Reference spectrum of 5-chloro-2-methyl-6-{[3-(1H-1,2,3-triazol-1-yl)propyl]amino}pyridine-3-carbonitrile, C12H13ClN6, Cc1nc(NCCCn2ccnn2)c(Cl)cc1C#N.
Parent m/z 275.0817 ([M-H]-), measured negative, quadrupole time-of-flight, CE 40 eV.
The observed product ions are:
       M/Z  rel. int.        ion
   68.0244         28    C2H2N3-
  114.0097         12
  129.0324         79    C7H3N3-
  130.0409        100    C7H4N3-
  138.0086          7   C7H5ClN-
  142.0392          3    C8H4N3-
  156.0557          8    C9H6N3-
  165.0203         18
  166.0177         32
  168.0570          7
  170.0723         16
  178.0298          5  C9H7ClN2-
  183.0689          5 C9H12ClN2-
  192.0333         18
  206.0492         14
Collision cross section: 161.7
